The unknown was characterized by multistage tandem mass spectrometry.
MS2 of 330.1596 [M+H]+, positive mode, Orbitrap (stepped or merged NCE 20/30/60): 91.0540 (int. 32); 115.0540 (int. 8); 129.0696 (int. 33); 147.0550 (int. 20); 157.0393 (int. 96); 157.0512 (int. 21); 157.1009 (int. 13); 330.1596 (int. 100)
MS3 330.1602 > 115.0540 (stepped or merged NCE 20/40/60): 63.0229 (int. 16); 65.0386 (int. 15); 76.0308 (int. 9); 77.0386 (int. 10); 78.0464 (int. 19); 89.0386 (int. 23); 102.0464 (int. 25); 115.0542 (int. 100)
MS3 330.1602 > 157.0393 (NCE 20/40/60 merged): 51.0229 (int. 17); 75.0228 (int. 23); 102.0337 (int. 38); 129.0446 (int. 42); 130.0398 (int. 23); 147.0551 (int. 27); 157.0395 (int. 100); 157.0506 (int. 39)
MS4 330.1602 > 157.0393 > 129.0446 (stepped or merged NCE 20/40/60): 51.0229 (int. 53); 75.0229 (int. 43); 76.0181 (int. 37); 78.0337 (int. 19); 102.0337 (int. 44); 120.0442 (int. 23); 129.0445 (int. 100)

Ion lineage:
C21H20N3O+ -(C12H13N3O)-> C9H7+
C21H20N3O+ -(C12H15N)-> C9H5N2O+ -(CO)-> C8H5N2+
Candidate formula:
C21H19N3O
Write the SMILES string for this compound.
O=C(c1ccc2nccnc2c1)N1CC2(CC(c3ccccc3)C2)C1
Identify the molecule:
6-{6-phenyl-2-azaspiro[3.3]heptane-2-carbonyl}quinoxaline
